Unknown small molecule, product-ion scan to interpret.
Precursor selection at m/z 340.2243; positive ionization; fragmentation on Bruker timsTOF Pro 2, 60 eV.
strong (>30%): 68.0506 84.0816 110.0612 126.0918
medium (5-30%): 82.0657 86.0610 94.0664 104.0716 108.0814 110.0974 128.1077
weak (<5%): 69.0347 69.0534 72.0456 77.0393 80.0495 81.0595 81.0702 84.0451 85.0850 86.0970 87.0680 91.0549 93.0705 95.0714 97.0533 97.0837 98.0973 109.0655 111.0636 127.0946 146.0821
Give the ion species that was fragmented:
[M+H]+
Proposed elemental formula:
C17H29N3O4
Resolved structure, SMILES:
C1N(Cc2c(C)noc2C)CC(COCC(=O)N(C)C)OC1(C)C
